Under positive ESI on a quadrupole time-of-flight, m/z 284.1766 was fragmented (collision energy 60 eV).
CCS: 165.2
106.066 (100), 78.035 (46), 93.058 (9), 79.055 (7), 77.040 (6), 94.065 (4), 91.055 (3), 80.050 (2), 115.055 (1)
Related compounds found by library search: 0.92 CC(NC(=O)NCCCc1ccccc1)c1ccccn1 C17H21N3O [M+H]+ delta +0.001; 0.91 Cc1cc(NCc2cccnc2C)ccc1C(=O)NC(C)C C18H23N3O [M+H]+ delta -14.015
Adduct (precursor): [M+H]+
Monoisotopic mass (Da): 283.1685
Q: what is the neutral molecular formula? C17H21N3O
Which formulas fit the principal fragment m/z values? 106.066 C7H8N+, 93.058 C6H7N+, 79.055 C6H7+, 78.035 C5H4N+, 77.040 C6H5+
What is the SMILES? CC(C(=O)NCCc1ccccn1)C(N)c1ccccc1
